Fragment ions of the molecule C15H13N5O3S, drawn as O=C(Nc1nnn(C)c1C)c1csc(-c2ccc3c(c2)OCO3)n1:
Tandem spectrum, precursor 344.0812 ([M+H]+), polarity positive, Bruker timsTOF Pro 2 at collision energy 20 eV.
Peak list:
mz,intensity
232.0070,63
234.0046,4
257.0386,4
298.0647,41
300.0627,3
316.0754,4
326.0711,16
344.0815,100
